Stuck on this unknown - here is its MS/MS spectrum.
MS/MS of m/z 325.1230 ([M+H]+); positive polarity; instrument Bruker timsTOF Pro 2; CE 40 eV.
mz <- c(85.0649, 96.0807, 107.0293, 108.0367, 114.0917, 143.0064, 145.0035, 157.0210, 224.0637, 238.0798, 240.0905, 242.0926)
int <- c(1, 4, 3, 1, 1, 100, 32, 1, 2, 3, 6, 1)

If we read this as [M+H]+, the neutral should be 325.1230 - 1.0073 = 324.1157 Da.
58 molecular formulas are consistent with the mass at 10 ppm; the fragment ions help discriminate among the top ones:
C15H18ClFN4O +1.3 ppm, 100%
C14H18FN4O2P +1.8 ppm, 100%
C13H14F2N6O2 +3.4 ppm, 100%
C8H15ClF2N10 +6.0 ppm, 100%
Coverage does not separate C15H18ClFN4O from C13H14F2N6O2; the formula is C15H18ClFN4O (+1.3 ppm, RDBE 8).
Product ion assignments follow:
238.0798 C13H14ClFN+, loss of C2H5N3O
143.0064 C7H5ClF+, loss of C8H14N4O
96.0807 C6H10N+, loss of C9H9ClFN3O
Structural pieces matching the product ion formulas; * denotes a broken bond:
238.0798 *CC1(*)CCCN(Cc2ccc(Cl)c(F)c2)C1
143.0064 *Cc1ccc(Cl)c(F)c1
Confirmed: OC1(Cn2ccnn2)CCCN(Cc2ccc(Cl)c(F)c2)C1 (C15H18ClFN4O).
